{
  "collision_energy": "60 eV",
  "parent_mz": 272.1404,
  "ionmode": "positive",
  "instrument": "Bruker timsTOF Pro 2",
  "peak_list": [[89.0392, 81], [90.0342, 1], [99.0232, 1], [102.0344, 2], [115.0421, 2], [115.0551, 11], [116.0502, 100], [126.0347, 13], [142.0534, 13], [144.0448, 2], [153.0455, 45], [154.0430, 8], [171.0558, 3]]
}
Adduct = [M+H]+
Precursor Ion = C15H18N3O2+
Fragments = 153.0455 C10H5N2+; 116.0502 C8H6N+; 89.0392 C7H5+
Formula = C15H17N3O2
Rdbe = 9
Groups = amide, benzene ring, pyrazole
Smiles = O=C(NCC1CCCO1)c1ccccc1-c1cn[nH]c1
